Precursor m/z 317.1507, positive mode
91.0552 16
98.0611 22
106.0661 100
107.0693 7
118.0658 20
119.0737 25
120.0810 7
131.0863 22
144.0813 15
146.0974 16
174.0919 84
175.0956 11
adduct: [M+H]+
neutral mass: 316.1423
candidate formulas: C12H23F3N2O2S (+0.6 ppm), C16H25ClO4 (-2.3 ppm), C15H25FN2S2 (-2.8 ppm), C17H20N2O4 (+3.5 ppm), C9H25ClN6O2S (-4.4 ppm); 46 CHNOPSFCl formulas within 10 ppm
formula: C17H20N2O4
smiles: O=C(O)C1CCN(C(=O)Cc2ccc(N3CCCC3=O)cc2)C1
instrument: Bruker timsTOF Pro 2
collision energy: 60 eV
